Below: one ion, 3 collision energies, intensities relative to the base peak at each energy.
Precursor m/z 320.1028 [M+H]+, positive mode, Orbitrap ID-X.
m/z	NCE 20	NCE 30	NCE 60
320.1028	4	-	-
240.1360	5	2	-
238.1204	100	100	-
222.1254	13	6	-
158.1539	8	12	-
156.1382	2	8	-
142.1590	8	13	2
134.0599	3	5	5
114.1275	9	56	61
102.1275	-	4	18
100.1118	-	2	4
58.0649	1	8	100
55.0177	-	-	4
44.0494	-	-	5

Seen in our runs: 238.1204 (C9H21NO4P+) tops the low-energy scan, 58.0649 (C3H8N+) tops the high-energy scan.
{"formula": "C9H23NO7P2", "class": "Organic acids and derivatives > Organic phosphonic acids and derivatives > Bisphosphonates", "name": "Ibandronic Acid", "smiles": "CCCCCN(C)CCC(O)(P(=O)(O)O)P(=O)(O)O"}
